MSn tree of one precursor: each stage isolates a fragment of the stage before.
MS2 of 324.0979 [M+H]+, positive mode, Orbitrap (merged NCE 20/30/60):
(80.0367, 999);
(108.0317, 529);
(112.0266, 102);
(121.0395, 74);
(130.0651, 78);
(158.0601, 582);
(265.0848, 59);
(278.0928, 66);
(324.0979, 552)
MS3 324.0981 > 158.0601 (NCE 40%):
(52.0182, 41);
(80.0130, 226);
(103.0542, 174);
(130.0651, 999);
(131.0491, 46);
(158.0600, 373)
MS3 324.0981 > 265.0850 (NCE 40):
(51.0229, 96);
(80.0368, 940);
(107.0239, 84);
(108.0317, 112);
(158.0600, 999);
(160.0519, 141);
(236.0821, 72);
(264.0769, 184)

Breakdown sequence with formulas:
C17H14N3O4+ -(C7H6N2O3)-> C10H8NO+
{"formula": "C17H13N3O4", "smiles": "O=C(O)COc1ccc(NC(=O)c2ccnnc2)c2ccccc12"}
